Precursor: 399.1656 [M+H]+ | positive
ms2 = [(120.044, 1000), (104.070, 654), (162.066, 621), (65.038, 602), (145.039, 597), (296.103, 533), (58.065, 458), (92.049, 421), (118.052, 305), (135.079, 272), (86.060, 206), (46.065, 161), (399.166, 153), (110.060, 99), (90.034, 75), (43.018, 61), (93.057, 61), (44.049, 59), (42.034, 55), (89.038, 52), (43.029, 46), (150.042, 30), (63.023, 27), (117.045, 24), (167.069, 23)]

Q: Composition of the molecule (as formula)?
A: C20H22N4O5
Q: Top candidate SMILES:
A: C(=O)(COC(=O)Cc1ccc(OC(=O)c2ccc(N=C(N)N)cc2)cc1)N(C)C
Q: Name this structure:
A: Camostat Mesilate
Q: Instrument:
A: Orbitrap ID-X, MSn scans merged into one pseudo-MS2
Q: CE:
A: NCE 20/30/40/60 merged
